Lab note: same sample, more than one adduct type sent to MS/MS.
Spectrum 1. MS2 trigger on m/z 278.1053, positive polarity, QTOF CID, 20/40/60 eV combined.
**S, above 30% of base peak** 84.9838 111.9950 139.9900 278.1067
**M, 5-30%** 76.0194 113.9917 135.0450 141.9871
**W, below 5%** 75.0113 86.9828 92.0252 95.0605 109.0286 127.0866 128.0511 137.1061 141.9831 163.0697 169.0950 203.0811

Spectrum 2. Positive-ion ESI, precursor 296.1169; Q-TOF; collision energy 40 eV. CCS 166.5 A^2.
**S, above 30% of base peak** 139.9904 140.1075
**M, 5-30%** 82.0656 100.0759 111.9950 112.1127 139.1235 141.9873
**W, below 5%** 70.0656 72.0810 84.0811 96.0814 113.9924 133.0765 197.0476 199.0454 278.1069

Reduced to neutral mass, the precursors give 295.1086 from 278.1053 as [M+H-H2O]+, 295.1096 from 296.1169 as [M+H]+.
Formula: C14H18ClN3O2
Fragments: from the [M+H]+ precursor, 140.1075 C8H14NO+, 139.9904 C6H3ClNO+, 112.1127 C7H14N+, 111.9950 C5H3ClN+, 82.0656 C5H8N+
Smiles: CC(CNC(=O)c1ccncc1Cl)N1CCCCC1=O
